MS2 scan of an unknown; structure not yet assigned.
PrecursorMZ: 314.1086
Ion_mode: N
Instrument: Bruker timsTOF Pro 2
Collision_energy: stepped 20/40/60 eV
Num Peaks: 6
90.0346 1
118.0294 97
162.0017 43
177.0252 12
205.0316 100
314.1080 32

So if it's [M-H]-, the molecule itself is 314.1086 + 1.0073 = 315.1159 Da.
Elemental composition C15H17N5OS (+1.6 ppm, RDBE 10), picked from 42 formulas within 10 ppm.
Key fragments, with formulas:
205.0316 C9H7N3OS-, loss of C6H9N2
177.0252 C7H5N4S-, loss of C8H11NO
Observed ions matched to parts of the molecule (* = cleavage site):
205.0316 *Sc1nnc(-c2ccc(OC)cc2)[nH]1
Verdict: CCn1ccnc1CSc1nnc(-c2ccc(OC)cc2)[nH]1 (formula C15H17N5OS).
